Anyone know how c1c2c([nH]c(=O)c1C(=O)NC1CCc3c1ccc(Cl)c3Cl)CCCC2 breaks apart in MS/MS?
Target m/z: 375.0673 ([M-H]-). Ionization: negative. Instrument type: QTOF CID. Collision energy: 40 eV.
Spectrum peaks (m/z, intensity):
mz: [191.0833, 375.0687, 148.0769, 173.0715, 182.9779, 120.0446, 197.9871, 146.0597, 144.9603]
abundance: [100, 45, 35, 27, 19, 6, 4, 3, 3]
annotation: ["C10H11N2O2-", "C19H17Cl2N2O2-", "C9H10NO-", "C10H9N2O-", "C9H5Cl2-", "C7H6NO-", "C9H6Cl2N-", "C9H8NO-", "C6H3Cl2-"]
Ion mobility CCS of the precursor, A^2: 195.1
